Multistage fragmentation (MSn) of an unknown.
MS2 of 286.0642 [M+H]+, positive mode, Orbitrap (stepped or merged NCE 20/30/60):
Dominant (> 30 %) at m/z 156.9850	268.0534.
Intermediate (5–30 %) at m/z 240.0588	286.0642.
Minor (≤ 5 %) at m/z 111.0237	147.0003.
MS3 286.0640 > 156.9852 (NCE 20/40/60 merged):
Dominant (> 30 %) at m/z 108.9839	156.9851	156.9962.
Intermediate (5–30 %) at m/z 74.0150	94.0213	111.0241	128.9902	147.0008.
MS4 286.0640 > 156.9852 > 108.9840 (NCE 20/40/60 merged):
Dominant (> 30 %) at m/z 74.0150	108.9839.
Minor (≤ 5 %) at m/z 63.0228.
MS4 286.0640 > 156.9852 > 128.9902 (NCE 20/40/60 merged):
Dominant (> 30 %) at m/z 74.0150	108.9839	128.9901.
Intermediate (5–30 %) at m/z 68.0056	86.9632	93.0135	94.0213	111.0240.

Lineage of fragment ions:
C13H14ClFNO3+ -(C6H11NO2)-> C7H3ClFO+ -(CHFO)-> C6H2Cl+
C13H14ClFNO3+ -(C6H11NO2)-> C7H3ClFO+ -(CO)-> C6H3ClF+
1. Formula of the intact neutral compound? C13H13ClFNO3
2. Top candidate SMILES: Clc1ccc(F)c(C(=O)N2CCCC(C(=O)O)C2)c1
